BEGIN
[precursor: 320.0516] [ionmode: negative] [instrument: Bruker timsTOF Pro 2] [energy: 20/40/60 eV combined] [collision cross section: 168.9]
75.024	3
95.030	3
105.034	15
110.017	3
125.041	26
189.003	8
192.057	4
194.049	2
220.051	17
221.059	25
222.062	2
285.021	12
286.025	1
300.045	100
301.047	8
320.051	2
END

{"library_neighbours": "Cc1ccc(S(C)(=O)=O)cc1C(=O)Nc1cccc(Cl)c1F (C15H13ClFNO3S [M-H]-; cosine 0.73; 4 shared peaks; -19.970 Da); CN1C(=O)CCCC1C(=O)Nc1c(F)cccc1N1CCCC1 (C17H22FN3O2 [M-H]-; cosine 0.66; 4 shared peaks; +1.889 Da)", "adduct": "[M-H]-", "formula": "C14H12FN3O3S", "precursor_ion": "C14H11FN3O3S-", "groups": "methoxy; aniline nitrogen; sulfonamide; benzene ring; imidazole; aryl fluoride", "smiles": "COc1ccc(S(=O)(=O)Nc2cccc3[nH]cnc23)c(F)c1", "name": "N-(1H-1,3-benzodiazol-4-yl)-2-fluoro-4-methoxybenzene-1-sulfonamide"}
